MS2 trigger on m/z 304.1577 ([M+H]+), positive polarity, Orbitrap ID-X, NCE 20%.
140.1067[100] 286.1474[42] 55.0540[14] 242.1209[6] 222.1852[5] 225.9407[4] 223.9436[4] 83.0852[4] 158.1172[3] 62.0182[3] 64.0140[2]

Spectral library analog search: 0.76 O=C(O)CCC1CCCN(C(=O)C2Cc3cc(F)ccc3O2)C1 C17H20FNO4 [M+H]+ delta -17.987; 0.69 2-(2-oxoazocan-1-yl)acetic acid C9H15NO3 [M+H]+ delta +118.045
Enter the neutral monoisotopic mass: 303.1504
Possible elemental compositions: C14H25NO4S (0.0 ppm), C7H20ClF2N9 (+2.0 ppm), C15H18FN5O (+2.9 ppm), C11H23F2NO6 (+3.6 ppm), C9H20F3N5O3 (-4.6 ppm); 11 CHNOPSFCl formulas within 5 ppm
Candidate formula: C14H25NO4S
Neutral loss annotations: H2O (water) to 286.1474
Ring/double-bond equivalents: 3
Translate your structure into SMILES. C(CS(=O)(=O)N1CCCC(CCC(=O)O)C1)C1CCC1
